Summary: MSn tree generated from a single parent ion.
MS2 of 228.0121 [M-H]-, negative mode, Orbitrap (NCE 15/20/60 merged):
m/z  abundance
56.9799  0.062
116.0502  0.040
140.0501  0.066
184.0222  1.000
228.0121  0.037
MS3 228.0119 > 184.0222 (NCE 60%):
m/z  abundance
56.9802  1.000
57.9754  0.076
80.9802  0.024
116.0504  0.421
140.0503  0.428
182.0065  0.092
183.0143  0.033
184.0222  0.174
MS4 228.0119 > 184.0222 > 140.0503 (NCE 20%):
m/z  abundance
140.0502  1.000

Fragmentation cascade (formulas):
C12H6NO2S- -(CO2)-> C11H6NS- -(CS)-> C10H6N-
FORMULA	C12H7NO2S
SMILES	C(=O)(O)c1cc2cc3ccccc3nc2s1
